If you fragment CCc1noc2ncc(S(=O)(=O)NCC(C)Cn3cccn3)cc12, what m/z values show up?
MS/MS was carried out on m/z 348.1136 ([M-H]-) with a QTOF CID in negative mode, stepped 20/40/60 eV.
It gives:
over 30%: m/z 118.017	209.998 [C7H4N3O3S-]	348.113 [C15H18N5O3S-]
5 to 30%: m/z 181.979
up to 5%: m/z 245.105	293.071
